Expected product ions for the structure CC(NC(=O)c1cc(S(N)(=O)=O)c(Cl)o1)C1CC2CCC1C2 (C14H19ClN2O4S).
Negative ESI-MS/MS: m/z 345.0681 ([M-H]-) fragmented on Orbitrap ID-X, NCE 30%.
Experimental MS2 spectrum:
  m/z (Th)  rel. int.
  230.1178       1000
  229.1338        280
  143.9754        188
  309.0908        179
   77.9649        163
   95.9755        146
  245.1286        133
  244.1208        125
